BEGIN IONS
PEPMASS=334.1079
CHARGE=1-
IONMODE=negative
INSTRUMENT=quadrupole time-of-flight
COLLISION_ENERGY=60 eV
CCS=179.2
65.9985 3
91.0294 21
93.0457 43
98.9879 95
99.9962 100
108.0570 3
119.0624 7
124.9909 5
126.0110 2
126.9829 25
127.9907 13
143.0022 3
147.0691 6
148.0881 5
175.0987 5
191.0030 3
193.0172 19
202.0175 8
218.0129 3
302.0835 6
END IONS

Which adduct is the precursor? [M-H]-
Which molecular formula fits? C15H18ClN5O2
Structure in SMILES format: C1CCn2c1nnc2C1CC(OC)CN1C(=O)c1cc(Cl)c[nH]1
